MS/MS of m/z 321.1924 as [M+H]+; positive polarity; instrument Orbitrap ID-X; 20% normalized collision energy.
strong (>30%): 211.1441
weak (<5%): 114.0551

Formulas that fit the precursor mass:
C16H24N4O3 (+0.9 ppm), C16H32O2S2 (+2.3 ppm), C15H29ClN2O3 (-4.8 ppm), C11H24F4N4O2 (+4.9 ppm); 10 CHNOPSFCl formulas within 5 ppm
Neutral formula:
C16H24N4O3
Product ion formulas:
211.1441 C11H19N2O2+
Suggested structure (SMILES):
Cc1cnc(OCC2CCCN(C(=O)N3CCOCC3)C2)nc1
